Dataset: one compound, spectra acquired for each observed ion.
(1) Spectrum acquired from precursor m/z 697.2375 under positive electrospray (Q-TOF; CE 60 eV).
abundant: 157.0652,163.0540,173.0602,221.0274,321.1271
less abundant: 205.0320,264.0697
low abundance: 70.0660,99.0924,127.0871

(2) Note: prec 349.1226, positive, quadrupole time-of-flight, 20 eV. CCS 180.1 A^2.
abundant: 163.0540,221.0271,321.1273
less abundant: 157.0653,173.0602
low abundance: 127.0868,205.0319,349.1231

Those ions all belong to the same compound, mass 348.1151 from 697.2375 as [2M+H]+; 348.1153 from 349.1226 as [M+H]+.
FORMULA: C17H20N2O4S
FRAGMENTS: from the [2M+H]+ precursor, 264.0697 C13H14NO3S+; 221.0274 C11H9O3S+; 205.0320 C11H9O2S+; 157.0652 C11H9O+; 127.0871 C6H11N2O+
SMILES: CCC1C(=O)NCCN1S(=O)(=O)c1ccc(OC)c2ccccc12
